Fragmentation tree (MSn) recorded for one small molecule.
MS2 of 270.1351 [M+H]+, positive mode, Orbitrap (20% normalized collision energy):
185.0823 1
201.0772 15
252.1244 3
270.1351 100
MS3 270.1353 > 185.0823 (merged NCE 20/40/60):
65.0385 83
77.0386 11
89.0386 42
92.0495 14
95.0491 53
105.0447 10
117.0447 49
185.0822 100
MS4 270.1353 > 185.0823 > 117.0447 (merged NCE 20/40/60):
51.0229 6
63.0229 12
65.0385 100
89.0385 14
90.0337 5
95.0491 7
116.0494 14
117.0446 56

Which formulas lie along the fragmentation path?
C14H16N5O+ -(C4H7NO)-> C10H9N4+
{"formula": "C14H15N5O", "smiles": "n1(-c2ccccc2)nc(NC(=O)C(C)(C)C#N)nc1C"}
